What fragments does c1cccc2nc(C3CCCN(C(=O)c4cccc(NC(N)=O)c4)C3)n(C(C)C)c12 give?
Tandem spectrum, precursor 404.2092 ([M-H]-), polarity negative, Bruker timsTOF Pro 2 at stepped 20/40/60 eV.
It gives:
+ (up to 5%)	156.069 [C10H8N2-],170.084 [C11H10N2-]
++ (5 to 30%)	171.093 [C11H11N2-],345.134 [C20H17N4O2-]
+++ (over 30%)	319.158 [C19H19N4O-],404.211 [C23H26N5O2-]
